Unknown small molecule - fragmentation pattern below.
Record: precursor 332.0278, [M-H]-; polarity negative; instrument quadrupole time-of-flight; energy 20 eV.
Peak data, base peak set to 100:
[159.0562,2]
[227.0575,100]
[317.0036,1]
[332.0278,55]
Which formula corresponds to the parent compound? C13H11N5O2S2. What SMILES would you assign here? c1(-c2ccccc2O)cc(C(=O)Nc2nnc(SC)s2)[nH]n1.
